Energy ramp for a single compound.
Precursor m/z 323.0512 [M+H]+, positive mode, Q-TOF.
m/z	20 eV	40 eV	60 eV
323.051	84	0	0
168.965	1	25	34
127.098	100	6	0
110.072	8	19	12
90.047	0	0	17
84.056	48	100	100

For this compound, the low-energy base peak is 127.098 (C5H11N4+) and the high-energy base peak is 84.056 (C3H6N3+).
Formula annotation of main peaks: 168.965 C7H6Br+; 127.098 C5H11N4+; 110.072 C5H8N3+; 90.047 C7H6+; 84.056 C3H6N3+
Proposed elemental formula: C13H15BrN4O
Give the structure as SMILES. c1c(Br)cccc1CC(=O)NC(C)c1nncn1C
